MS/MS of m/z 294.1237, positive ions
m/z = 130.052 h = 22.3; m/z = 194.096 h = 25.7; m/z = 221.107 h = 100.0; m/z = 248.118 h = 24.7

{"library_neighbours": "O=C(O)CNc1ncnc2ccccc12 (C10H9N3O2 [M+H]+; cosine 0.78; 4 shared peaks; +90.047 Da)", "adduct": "[M+H]+", "candidate_formulas": "C17H15N3O2 (0.0 ppm), C10H20F4NO2P (-1.2 ppm), C12H15F4N3O (+4.4 ppm), C6H18ClF2N7O2 (-4.9 ppm); 15 CHNOPSFCl formulas within 5 ppm", "formula": "C17H15N3O2", "fragments": "248.118 C16H14N3+, 130.052 C8H6N2+", "smiles": "O=C(O)C(Cc1ccccc1)Nc1ncnc2ccccc12", "instrument": "Orbitrap ID-X", "collision_energy": "NCE 60%"}
